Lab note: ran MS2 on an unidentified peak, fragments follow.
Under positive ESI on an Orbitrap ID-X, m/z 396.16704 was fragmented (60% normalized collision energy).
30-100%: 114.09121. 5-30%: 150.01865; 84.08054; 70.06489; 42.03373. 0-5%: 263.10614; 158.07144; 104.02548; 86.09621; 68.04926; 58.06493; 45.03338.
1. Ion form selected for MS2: [M+H]+
2. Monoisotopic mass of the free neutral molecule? 395.1594
3. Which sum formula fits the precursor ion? C20H22N5O4+
4. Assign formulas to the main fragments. 150.01865 C7H4NO3+, 114.09121 C6H12NO+, 86.09621 C5H12N+, 84.08054 C5H10N+, 70.06489 C4H8N+, 42.03373 C2H4N+
5. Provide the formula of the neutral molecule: C20H21N5O4
6. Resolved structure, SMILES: O=C(Nc1nc2ccccc2n1CCN1CCOCC1)c1cccc([N+](=O)[O-])c1
7. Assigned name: IRAK-1-4 Inhibitor I
